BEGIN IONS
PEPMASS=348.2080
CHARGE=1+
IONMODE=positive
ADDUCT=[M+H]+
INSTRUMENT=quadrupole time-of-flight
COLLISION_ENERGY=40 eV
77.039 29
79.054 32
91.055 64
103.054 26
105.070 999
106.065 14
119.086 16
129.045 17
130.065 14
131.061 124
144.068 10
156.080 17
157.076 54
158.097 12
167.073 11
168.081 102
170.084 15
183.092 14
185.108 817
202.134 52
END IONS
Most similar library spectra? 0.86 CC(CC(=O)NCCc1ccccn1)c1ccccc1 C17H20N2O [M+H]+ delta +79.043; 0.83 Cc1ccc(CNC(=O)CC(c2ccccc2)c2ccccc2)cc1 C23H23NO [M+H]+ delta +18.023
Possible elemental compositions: C10H28F2N7O2P (-0.8 ppm), C22H25N3O (+2.8 ppm), C14H29N5O3S (+4.6 ppm), C18H31ClFNO2 (-5.8 ppm); 26 CHNOPSFCl formulas within 10 ppm
Top-ranked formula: C22H25N3O
Annotate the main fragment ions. 185.108 C12H13N2+; 131.061 C8H7N2+; 105.070 C8H9+
Putative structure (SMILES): c1cccc(C#N)c1N1CCC(NC(=O)CC(C)c2ccccc2)CC1
